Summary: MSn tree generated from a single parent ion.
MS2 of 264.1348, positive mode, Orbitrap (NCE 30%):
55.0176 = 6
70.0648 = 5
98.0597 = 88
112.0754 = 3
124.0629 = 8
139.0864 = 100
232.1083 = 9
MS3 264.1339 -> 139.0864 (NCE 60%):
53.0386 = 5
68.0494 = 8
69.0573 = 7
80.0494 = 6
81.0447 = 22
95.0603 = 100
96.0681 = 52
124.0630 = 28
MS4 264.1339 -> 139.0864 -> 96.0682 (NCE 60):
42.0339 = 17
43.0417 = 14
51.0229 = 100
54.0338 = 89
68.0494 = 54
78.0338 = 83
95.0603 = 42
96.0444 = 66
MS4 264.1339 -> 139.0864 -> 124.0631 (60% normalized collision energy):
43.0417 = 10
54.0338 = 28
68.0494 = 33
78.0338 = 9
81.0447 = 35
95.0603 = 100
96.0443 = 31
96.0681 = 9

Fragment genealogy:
C13H18N3O3+ -(C6H7NO2)-> C7H11N2O+ -(C2H3O)-> C5H8N2+
C13H18N3O3+ -(C6H7NO2)-> C7H11N2O+ -(CH3)-> C6H8N2O+
Which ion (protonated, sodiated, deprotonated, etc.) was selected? [M+H]+
What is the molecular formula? C13H17N3O3
Annotation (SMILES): COc1ncc(C)cc1NC(=O)C1CCCC(=O)N1
What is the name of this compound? (2R)-N-(2-methoxy-5-methylpyridin-3-yl)-6-oxopiperidine-2-carboxamide
